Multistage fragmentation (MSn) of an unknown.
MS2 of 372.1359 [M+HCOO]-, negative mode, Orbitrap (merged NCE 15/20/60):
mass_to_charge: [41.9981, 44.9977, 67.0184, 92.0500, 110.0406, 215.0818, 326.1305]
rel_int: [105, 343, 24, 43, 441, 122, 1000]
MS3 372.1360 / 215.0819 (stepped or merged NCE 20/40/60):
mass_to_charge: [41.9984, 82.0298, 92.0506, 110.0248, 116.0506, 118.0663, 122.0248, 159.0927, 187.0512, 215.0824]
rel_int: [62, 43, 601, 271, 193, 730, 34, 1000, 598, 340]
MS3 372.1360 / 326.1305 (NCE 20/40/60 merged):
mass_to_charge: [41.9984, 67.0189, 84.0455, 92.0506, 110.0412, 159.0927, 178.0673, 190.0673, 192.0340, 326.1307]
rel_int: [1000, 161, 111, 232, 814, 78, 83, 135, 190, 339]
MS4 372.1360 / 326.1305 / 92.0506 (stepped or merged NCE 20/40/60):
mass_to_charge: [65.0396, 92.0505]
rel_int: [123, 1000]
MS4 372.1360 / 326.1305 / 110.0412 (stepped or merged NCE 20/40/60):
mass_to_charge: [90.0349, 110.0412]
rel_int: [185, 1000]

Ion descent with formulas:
C19H19FN3O4-, minus C7H8FNO2 gives C12H11N2O2-
C19H19FN3O4-, minus CH2O2 gives C18H17FN3O2-, minus C12H11FN2O2 gives C6H6N-
C19H19FN3O4-, minus CH2O2 gives C18H17FN3O2-, minus C12H12N2O2 gives C6H5FN-
Elemental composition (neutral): C18H18FN3O2
Top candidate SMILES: O=C(Nc1cccc(F)c1)NC1CCCN(c2ccccc2)C1=O
